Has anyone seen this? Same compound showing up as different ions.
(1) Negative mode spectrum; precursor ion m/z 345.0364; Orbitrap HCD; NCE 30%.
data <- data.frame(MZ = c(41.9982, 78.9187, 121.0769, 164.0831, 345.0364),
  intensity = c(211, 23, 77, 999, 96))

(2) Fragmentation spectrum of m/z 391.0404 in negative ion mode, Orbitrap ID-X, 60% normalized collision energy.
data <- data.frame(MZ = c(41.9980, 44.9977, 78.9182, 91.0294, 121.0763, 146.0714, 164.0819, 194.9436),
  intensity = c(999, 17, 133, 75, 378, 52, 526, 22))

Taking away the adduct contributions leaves 346.0437 from 345.0364 as [M-H]-; 346.0422 from 391.0404 as [M+HCOO]-.
Formula	C15H15BrN4O
Fragments	from the [M-H]- precursor, 164.0831 C8H10N3O-; 121.0769 C7H9N2-; 41.9982 CNO-
Smiles	c12c(C(=O)NN=Cc3ccc(Br)cc3)n[nH]c1CCCC2
